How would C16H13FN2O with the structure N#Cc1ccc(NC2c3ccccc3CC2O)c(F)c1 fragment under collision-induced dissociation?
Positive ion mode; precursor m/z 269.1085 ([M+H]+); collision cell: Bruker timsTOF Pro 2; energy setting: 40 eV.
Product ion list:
> 30 %: 105.070 [C8H9+], 133.065 [C9H9O+], 137.051 [C7H6FN2+]. 5–30 %: 79.054 [C6H7+], 90.034 [C6H4N+], 103.054 [C8H7+], 110.041 [C6H5FN+], 115.053 [C9H7+].
